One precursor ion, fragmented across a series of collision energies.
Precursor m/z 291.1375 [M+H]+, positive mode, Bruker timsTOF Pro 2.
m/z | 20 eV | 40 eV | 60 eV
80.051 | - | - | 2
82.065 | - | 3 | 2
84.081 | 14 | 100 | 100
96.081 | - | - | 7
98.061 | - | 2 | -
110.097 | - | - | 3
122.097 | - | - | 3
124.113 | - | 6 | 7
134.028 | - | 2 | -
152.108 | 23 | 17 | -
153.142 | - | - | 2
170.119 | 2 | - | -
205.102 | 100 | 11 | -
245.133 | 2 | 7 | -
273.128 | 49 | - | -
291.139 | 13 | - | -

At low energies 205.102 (C8H17N2O2S+) dominates the spectrum; 84.081 (C5H10N+) does so at high energies.
fragments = 273.128 C12H21N2O3S+; 205.102 C8H17N2O2S+; 152.108 C9H14NO+; 84.081 C5H10N+
formula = C12H22N2O4S
smiles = CC(C)(O)C(=O)N1CCCC(N2CCCS2(=O)=O)C1
